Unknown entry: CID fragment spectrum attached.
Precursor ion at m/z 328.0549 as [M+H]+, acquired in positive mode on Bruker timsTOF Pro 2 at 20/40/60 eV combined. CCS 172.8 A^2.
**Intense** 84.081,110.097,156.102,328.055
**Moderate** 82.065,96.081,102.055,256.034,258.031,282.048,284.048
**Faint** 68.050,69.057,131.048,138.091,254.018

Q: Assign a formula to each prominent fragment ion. 282.048 C13H17BrNO+, 256.034 C11H15BrNO+, 156.102 C8H14NO2+, 110.097 C7H12N+, 102.055 C4H8NO2+, 96.081 C6H10N+, 84.081 C5H10N+, 82.065 C5H8N+
Calculated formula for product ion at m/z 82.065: C5H8N+
Notable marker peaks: 84.081 = tetrahydropyridinium (piperidine type)
What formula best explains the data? C14H18BrNO3
Number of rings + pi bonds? 6
Which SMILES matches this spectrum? CC(O)C(=O)N1CCC(Oc2cccc(Br)c2)CC1
